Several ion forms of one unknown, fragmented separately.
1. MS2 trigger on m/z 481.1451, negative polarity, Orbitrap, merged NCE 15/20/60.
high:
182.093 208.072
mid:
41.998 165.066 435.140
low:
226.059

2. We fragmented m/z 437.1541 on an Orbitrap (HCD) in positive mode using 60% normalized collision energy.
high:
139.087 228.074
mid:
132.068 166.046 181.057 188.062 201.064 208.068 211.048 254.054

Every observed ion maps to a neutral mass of 436.1469 from 481.1451 as [M+HCOO]-; 436.1468 from 437.1541 as [M+H]+.
Formula: C19H19F3N6O3
Fragments: from the [M+H]+ precursor, 254.054 C11H7F3N3O+; 228.074 C10H9F3N3+; 208.068 C10H8F2N3+; 188.062 C10H7FN3+; 139.087 C7H11N2O+
Smiles: C(NC(=O)Nc1ccn(-c2cccc(C(F)(F)F)c2)n1)C1CCCC12NC(=O)NC2=O
